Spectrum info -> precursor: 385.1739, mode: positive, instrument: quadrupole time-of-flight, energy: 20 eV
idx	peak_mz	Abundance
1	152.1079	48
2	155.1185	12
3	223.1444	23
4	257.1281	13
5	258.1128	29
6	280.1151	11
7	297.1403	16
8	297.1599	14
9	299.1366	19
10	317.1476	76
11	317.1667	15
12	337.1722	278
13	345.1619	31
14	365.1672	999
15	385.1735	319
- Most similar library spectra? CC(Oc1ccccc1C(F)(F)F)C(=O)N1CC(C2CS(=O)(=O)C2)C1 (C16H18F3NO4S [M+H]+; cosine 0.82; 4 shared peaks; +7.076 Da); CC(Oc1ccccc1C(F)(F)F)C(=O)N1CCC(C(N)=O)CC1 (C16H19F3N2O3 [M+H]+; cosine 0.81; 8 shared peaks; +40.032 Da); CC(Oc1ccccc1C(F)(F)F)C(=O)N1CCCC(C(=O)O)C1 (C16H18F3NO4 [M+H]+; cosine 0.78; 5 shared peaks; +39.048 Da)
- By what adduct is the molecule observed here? [M+H]+
- Exact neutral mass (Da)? 384.1661
- Formula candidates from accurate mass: C19H23F3N2O3 (+1.4 ppm), C24H26ClFO (+2.6 ppm), C17H28N4O2S2 (+3.3 ppm), C16H32O6S2 (+6.7 ppm), C18H31ClF2O2S (-9.1 ppm); 93 CHNOPSFCl formulas within 10 ppm
- From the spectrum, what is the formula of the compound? C19H23F3N2O3
- Write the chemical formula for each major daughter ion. 365.1672 C19H23F2N2O3+; 345.1619 C19H22FN2O3+; 337.1722 C18H23F2N2O2+; 317.1476 C15H20F3N2O2+
- Connectivity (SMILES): CC(Oc1ccccc1C(F)(F)F)C(=O)N1CCC(NC(=O)C2CC2)CC1
